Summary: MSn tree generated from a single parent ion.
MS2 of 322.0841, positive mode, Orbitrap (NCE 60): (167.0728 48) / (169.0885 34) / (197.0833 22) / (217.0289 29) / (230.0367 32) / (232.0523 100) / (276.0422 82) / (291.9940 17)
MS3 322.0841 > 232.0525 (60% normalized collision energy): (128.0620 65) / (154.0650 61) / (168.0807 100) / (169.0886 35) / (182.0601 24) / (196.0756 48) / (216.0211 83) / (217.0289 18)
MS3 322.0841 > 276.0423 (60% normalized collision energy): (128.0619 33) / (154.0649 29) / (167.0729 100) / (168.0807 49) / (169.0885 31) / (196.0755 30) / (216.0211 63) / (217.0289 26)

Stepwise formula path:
C16H17ClNO4+ -(C3H6O3)-> C13H11ClNO+
C16H17ClNO4+ -(C2H6O)-> C14H11ClNO3+
ADDUCT	[M+H]+
FORMULA	C16H16ClNO4
SMILES	CCOC(=O)c1cc(-c2cc(Cl)ccc2C(=O)O)n(C)c1C
